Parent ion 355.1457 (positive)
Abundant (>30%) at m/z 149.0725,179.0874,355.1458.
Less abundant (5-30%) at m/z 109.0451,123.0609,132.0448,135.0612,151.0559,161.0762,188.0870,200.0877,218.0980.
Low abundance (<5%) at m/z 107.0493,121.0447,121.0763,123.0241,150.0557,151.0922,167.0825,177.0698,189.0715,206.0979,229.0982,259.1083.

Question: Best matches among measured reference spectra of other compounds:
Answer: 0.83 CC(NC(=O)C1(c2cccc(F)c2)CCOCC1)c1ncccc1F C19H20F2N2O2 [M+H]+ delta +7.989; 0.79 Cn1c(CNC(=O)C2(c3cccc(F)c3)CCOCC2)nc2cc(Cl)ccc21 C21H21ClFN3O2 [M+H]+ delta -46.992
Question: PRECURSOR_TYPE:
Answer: [M+H]+
Question: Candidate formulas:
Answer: C14H27ClN2O4S (+1.2 ppm), C20H19FN2O3 (+1.3 ppm), C13H16F2N8O2 (+5.6 ppm), C17H23FN2O3S (-8.2 ppm); 76 CHNOPSFCl formulas within 10 ppm
Question: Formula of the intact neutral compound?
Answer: C20H19FN2O3
Question: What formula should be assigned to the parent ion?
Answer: C20H20FN2O3+
Question: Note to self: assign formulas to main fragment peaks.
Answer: 259.1083 C14H15N2O3+; 179.0874 C11H12FO+; 161.0762 C11H10F+; 151.0922 C10H12F+; 151.0559 C9H8FO+; 135.0612 C9H8F+; 123.0609 C8H8F+; 109.0451 C7H6F+
Question: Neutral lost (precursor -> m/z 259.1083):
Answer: C6H5F
Question: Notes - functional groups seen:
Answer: benzene ring, aryl fluoride
Question: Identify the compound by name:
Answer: 5-[4-(4-fluorophenyl)oxan-4-yl]-3-(phenoxymethyl)-1,2,4-oxadiazole
Question: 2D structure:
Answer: Fc1ccc(C2(c3nc(COc4ccccc4)no3)CCOCC2)cc1
Question: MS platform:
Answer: Bruker timsTOF Pro 2
Question: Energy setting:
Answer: 20 eV
Question: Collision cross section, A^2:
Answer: 178.4
